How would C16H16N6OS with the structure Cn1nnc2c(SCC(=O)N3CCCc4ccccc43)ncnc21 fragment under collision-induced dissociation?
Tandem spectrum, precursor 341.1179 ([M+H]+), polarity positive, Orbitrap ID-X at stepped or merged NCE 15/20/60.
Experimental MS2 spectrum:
m/z;intensity;Annotation
341.1181;84;C16H17N6OS+
208.0288;999;C7H6N5OS+
180.0340;48;C6H6N5S+
152.0277;184;
134.0963;21;C9H12N+
125.0168;183;
118.0651;34;C8H8N+
98.0058;230;C4H4NS+
96.9855;23;
83.9901;27;C3H2NS+
81.0446;115;
70.9949;21;
